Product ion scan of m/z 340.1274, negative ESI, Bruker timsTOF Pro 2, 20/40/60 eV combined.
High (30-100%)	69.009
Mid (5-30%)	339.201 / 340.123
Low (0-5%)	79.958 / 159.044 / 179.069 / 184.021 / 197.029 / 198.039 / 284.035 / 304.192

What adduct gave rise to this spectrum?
[M-H]-
Chemical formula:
C16H18F3N3O2
Structural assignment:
CCC(Cc1ccc(C(F)(F)F)cc1)C(=O)NC(C)c1ncon1
